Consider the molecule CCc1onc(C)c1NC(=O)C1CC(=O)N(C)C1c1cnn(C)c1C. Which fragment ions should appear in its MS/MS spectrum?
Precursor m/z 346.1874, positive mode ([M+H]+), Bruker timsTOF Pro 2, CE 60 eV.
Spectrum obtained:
INTENSE (above 30% of base peak) at m/z 123.056 [C6H7N2O+].
MODERATE (5-30%) at m/z 133.077 [C8H9N2+], 135.092 [C8H11N2+], 98.060 [C5H8NO+], 138.103 [C7H12N3+], 161.072 [C9H9N2O+], 97.077 [C5H9N2+], 107.061 [C6H7N2+], 125.071 [C6H9N2O+], 94.066 [C6H8N+].
FAINT (below 5%) at m/z 109.076 [C6H9N2+], 108.081.
CCS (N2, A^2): 187.8
